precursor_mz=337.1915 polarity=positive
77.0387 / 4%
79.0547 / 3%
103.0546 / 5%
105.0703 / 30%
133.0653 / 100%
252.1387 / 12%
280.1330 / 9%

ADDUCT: [M+H]+
CANDIDATE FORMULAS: C14H24N8S (-0.7 ppm), C21H24N2O2 (+1.3 ppm), C14H29FN4S2 (+7.3 ppm); 32 CHNOPSFCl formulas within 10 ppm
FORMULA: C21H24N2O2
FRAGMENTS: 280.1330 C18H18NO2+; 252.1387 C17H18NO+; 133.0653 C9H9O+; 105.0703 C8H9+; 103.0546 C8H7+
SMILES: Cc1ccc(C(=O)NC(Cc2ccccc2)C(=O)NC2CC2)c(C)c1
NAME: N-cyclopropyl-2-[(2,4-dimethylphenyl)formamido]-3-phenylpropanamide
INSTRUMENT: Bruker timsTOF Pro 2
COLLISION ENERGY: 20/40/60 eV combined
CCS: 265.7
